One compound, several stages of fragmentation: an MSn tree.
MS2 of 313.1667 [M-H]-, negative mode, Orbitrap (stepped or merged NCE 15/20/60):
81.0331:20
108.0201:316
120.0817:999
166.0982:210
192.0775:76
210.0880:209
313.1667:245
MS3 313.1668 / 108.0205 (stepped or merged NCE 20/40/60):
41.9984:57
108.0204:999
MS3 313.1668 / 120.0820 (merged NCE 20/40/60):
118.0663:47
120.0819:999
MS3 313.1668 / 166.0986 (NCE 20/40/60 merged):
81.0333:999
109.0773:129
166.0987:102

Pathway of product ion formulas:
C17H21N4O2-, minus C13H19NO gives C4H2N3O-
C17H21N4O2-, minus C9H11N3O2 gives C8H10N-
C17H21N4O2-, minus C9H9NO gives C8H12N3O-
- Molecular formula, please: C17H22N4O2
- Give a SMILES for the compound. c1(C)ccc(NC(=O)Nc2cnn(C3CCOCC3)c2)cc1C
